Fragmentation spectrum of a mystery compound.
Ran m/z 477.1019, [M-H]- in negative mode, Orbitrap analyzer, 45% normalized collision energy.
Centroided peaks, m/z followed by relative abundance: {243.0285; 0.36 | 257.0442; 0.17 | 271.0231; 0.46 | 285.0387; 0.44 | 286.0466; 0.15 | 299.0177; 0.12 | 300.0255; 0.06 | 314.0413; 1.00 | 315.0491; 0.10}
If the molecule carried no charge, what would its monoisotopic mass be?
478.1111
Best-matching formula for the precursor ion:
C22H21O12-
Interpreted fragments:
315.0491 C16H11O7-, 314.0413 C16H10O7-, 300.0255 C15H8O7-, 299.0177 C15H7O7-, 286.0466 C15H10O6-, 285.0387 C15H9O6-, 271.0231 C14H7O6-, 257.0442 C14H9O5-
Determine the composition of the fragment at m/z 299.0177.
C15H7O7-
In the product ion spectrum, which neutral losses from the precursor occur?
C6H10O5 (an anhydrohexose) to 315.0491
What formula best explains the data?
C22H22O12
RDBE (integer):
12
Based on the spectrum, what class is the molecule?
Flavonoids / Flavonoid glycosides
State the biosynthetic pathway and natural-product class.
Shikimates and Phenylpropanoids; Flavonoids; Flavonols
List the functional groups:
phenol; alcohol; methoxy; glycoside; benzene ring
Connectivity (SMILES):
COc1cc(-c2oc3cc(O)cc(O)c3c(=O)c2OC2OC(CO)C(O)C(O)C2O)ccc1O
Library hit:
Isorhamnetin 3-galactoside
